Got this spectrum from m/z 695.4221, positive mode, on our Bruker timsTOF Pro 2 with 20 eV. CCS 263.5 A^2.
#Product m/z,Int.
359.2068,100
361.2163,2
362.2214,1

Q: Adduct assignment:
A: [2M+Na]+
Q: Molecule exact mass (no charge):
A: 336.2161
Q: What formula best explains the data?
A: C17H28N4O3
